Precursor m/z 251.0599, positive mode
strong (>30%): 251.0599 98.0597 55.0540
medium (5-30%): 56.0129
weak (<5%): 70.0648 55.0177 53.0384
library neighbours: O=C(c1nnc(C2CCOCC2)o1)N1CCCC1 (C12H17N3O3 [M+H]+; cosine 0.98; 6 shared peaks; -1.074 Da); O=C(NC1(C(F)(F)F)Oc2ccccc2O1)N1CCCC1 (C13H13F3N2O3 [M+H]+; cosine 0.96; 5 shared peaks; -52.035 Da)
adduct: [M+H]+
neutral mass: 250.0524
formula: C10H10N4O2S
smiles: O=C(c1nnc(-c2cscn2)o1)N1CCCC1
instrument: Orbitrap ID-X
collision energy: stepped or merged NCE 20/30/60
